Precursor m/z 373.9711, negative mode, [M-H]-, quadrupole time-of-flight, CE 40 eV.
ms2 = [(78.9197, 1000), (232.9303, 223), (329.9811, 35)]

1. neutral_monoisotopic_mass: 374.9776
2. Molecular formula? C13H14BrNO5S
3. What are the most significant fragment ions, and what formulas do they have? 329.9811 C12H13BrNO3S-, 78.9197 Br-
4. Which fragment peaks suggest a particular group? 78.9197 = bromide
5. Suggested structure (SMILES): CS(=O)(=O)c1cc(C(=O)N2CCC(C(=O)O)C2)ccc1Br
